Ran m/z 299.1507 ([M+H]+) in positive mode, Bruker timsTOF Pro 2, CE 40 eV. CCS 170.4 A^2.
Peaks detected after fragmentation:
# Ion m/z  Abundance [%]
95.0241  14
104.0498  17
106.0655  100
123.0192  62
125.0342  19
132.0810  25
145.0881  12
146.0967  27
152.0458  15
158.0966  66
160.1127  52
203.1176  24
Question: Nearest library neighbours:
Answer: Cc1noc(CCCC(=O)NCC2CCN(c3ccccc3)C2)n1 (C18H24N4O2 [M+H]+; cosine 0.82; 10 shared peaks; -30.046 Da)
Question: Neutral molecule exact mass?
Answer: 298.1430
Question: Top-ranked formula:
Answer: C16H18N4O2
Question: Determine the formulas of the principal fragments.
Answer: 158.0966 C11H12N+; 123.0192 C5H3N2O2+; 106.0655 C7H8N+
Question: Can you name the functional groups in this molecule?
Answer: amide; aniline nitrogen; benzene ring; pyrrolidine
Question: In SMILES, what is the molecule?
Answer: c1cccc(N2CCC(CNC(=O)c3ccc(=O)[nH]n3)C2)c1
